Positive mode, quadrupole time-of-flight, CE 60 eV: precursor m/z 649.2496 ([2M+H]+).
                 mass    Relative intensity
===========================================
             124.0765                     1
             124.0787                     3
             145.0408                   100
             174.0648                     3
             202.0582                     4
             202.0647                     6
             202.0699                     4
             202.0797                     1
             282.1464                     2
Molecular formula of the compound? C17H16N4O3. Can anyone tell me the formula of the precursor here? C34H33N8O6+. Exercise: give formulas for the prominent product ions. 174.0648 C9H8N3O+, 145.0408 C8H5N2O+. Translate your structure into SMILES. O=C(NCC(=O)Nc1cccc(OC)c1)c1ccc2[nH]ncc2c1. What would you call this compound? 2-[(1H-indazol-5-yl)formamido]-N-(3-methoxyphenyl)acetamide.
